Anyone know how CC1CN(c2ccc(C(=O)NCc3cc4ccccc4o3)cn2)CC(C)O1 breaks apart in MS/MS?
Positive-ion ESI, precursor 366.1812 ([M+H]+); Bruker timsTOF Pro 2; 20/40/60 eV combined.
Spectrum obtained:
m/e	RA	assignment
77.039	2	C6H5+
103.055	2	C8H7+
119.061	3	C7H7N2+
121.040	6	C6H5N2O+
131.050	44	C9H7O+
133.076	6	C8H9N2+
134.084	9	C8H10N2+
161.071	6	C9H9N2O+
162.069	2
163.087	6	C9H11N2O+
174.115	3	C11H14N2+
178.098	10	C9H12N3O+
190.098	11	C10H12N3O+
192.126	2	C11H16N2O+
218.129	3	C12H16N3O+
230.129	2	C13H16N3O+
292.109	3	C17H14N3O2+
308.140	30	C18H18N3O2+
348.171	8	C21H22N3O2+
366.182	100	C21H24N3O3+
